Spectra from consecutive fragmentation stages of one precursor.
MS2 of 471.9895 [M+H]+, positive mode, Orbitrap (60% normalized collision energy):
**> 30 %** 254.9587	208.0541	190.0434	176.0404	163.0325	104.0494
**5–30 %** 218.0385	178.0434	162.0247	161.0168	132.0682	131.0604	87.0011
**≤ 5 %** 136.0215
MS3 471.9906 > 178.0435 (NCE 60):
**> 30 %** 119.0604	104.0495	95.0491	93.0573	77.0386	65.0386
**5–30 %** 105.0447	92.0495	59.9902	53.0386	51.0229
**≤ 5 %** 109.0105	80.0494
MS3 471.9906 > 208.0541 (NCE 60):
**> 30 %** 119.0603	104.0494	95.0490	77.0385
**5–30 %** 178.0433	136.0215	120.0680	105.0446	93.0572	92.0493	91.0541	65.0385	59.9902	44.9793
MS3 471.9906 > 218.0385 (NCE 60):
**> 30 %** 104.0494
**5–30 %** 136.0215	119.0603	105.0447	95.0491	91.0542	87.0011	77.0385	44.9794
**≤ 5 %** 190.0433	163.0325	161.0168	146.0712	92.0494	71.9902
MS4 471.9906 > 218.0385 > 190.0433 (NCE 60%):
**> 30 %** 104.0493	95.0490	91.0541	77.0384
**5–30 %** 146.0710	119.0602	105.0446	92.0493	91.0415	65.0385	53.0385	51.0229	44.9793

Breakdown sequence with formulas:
C19H15BrN5OS2+ -(C11H7BrN2OS)-> C8H8N3S+
C19H15BrN5OS2+ -(C9H7BrN2S)-> C10H8N3OS+ -(CO)-> C9H8N3S+
- Provide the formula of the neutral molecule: C19H14BrN5OS2
- What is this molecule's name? N-[4-(4-bromophenyl)-1,3-thiazol-2-yl]-2-[(1-phenyl-1H-1,2,4-triazol-3-yl)sulfanyl]acetamide
- Give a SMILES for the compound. O=C(CSc1ncn(-c2ccccc2)n1)Nc1nc(-c2ccc(Br)cc2)cs1
